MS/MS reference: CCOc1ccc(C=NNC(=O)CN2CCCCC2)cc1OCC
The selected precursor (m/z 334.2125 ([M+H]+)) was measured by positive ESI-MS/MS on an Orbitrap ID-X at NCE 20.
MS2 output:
98.0964 : 41.9
124.0756 : 5.1
141.1022 : 14.6
179.1068 : 7.7
334.2123 : 100.0
